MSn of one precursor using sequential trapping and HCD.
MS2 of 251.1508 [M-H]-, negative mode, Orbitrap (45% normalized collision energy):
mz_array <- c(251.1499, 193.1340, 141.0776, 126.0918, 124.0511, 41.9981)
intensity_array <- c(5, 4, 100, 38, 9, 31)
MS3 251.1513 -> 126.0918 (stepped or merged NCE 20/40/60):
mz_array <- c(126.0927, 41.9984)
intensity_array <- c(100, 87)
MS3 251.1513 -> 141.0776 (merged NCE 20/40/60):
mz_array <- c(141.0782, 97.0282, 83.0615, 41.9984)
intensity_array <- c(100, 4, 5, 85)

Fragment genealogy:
C12H19N4O2- -(C5H7N3O)-> C7H12NO-
C12H19N4O2- -(C7H10O)-> C5H9N4O-
Q: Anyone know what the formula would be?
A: C12H20N4O2
Q: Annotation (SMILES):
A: O=C(NCCCc1n[nH]c(=O)[nH]1)C1CCCCC1
Q: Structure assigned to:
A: N-[3-(5-oxo-2,5-dihydro-1H-1,2,4-triazol-3-yl)propyl]cyclohexanecarboxamide
